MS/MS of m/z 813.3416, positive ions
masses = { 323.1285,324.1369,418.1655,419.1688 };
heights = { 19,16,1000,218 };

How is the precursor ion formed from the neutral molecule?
[2M+Na]+
Suggest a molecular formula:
C21H22FN5O2
Composition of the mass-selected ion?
C42H44F2N10NaO4+
Peak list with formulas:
418.1655 C21H22FN5NaO2+
MS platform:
Bruker timsTOF Pro 2
CE:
60 eV
CCS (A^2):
284.5
